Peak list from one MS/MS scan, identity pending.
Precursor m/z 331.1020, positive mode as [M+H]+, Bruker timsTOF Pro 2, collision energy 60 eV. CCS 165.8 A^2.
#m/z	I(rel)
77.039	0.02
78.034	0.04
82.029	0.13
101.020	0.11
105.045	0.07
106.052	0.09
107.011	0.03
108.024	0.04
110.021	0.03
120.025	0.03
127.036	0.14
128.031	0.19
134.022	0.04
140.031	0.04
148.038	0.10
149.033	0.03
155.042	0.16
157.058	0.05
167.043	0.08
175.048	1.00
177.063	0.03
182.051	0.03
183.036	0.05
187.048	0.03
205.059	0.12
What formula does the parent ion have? C13H14F3N4O3+. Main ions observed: 205.059 C8H8F3N2O+; 183.036 C8H5F2N2O+; 177.063 C7H8F3N2+; 175.048 C7H6F3N2+; 157.058 C7H7F2N2+; 155.042 C7H5F2N2+; 106.052 C6H6N2+; 82.029 C4H4NO+. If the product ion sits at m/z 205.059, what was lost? C5H6N2O2. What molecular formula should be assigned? C13H13F3N4O3. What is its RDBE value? 8. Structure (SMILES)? c12c(c(C(F)(F)F)nn1CC(=O)NCc1cocn1)COCC2. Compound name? N-[(1,3-oxazol-4-yl)methyl]-2-[3-(trifluoromethyl)-1H,4H,6H,7H-pyrano[4,3-c]pyrazol-1-yl]acetamide.
